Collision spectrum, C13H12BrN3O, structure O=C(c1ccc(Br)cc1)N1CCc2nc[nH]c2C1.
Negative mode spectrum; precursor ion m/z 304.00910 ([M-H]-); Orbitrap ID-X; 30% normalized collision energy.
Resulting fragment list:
41.99800 12 CNO-
78.91851 3 Br-
93.04513 13 C5H5N2-
148.05048 2 C7H6N3O-
197.95493 100 C7H5BrNO-
285.99725 3 C13H9BrN3-
304.00775 7 C13H11BrN3O-
